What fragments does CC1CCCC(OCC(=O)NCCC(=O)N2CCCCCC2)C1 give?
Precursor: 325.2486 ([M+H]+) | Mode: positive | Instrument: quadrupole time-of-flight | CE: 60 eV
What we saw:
73.0292 (23, C3H5O2+), 76.0401 (58, C2H6NO2+), 83.0858 (57, C6H11+), 88.0400 (121, C3H6NO2+), 97.1015 (33, C7H13+), 98.0969 (101, C6H12N+), 100.1126 (999, C6H14N+), 112.0395 (127, C5H6NO2+), 126.0919 (175, C7H12NO+), 126.1285 (20, C8H16N+), 130.0503 (56, C5H8NO3+), 154.1233 (711, C9H16NO+)
